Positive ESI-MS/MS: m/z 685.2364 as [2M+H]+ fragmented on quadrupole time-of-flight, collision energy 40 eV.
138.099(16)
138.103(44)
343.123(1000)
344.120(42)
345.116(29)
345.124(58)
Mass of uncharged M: 342.1150. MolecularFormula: C17H18N4O2S. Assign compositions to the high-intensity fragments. 343.123 C17H19N4O2S+; 138.103 C7H12N3+. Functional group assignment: aniline nitrogen; sulfonamide; benzene ring. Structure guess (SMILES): CCCn1c(C)nnc1CN1c2cccc3cccc(c23)S1(=O)=O.
